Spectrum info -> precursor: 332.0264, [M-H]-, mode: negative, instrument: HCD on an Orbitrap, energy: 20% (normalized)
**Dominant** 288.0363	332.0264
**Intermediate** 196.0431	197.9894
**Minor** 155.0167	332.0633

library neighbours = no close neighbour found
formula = C12H15NO6S2
name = 4-[(1,1-dioxo-1lambda6-thiomorpholin-4-yl)sulfonyl]-3-methylbenzoic acid
smiles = Cc1cc(C(=O)O)ccc1S(=O)(=O)N1CCS(=O)(=O)CC1
